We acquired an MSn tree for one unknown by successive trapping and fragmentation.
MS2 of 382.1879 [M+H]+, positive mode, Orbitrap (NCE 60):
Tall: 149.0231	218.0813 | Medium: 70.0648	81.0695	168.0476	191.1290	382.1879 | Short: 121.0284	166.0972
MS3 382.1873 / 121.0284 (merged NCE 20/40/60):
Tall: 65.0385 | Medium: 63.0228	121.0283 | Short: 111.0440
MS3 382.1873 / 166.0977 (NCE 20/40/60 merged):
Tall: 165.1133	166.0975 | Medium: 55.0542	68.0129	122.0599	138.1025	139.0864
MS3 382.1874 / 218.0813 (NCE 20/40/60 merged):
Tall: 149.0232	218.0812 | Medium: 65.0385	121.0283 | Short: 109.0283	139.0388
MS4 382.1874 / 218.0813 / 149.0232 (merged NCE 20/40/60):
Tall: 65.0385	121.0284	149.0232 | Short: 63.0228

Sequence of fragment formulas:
C20H24N5O3+, minus C13H19N5O gives C7H5O2+
C20H24N5O3+, minus C12H12N2O2 gives C8H12N3O+
C20H24N5O3+, minus C8H12N4 gives C12H12NO3+, minus C4H7N gives C8H5O3+
Best-fit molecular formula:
C20H23N5O3
Annotated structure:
O1COc2ccc(C(=O)N3CCN(C4=CC5=NC(CC)CN5C=N4)CC3)cc21
